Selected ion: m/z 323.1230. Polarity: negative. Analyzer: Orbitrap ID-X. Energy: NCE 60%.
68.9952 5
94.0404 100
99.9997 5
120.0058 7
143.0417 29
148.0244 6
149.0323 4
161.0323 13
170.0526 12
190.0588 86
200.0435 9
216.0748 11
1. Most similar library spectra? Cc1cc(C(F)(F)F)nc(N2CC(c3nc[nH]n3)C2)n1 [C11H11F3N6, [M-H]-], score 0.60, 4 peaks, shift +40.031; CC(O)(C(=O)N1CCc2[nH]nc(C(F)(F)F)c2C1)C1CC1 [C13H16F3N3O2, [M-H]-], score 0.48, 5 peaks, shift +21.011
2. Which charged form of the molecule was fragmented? [M-H]-
3. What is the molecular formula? C14H15F3N6
4. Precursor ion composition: C14H14F3N6-
5. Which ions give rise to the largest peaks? 216.0748 C9H9F3N3-; 200.0435 C8H5F3N3-; 190.0588 C7H7F3N3-; 170.0526 C7H6F2N3-; 161.0323 C6H4F3N2-; 148.0244 C5H3F3N2-; 143.0417 C6H5F2N2-; 94.0404 C4H4N3-
6. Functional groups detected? pyrimidine; trifluoromethyl
7. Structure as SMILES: C1(N(C)c2cc(C(F)(F)F)nc(C)n2)CN(c2cnccn2)C1
8. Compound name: N,2-dimethyl-N-[1-(pyrazin-2-yl)azetidin-3-yl]-6-(trifluoromethyl)pyrimidin-4-amine
